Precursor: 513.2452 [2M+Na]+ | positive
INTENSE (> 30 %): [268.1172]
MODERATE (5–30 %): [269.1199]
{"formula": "C12H15N5O", "fragments": "268.1172 C12H15N5NaO+", "rdbe": "8", "instrument": "Bruker timsTOF Pro 2", "collision_energy": "40 eV", "ccs": "212.3"}
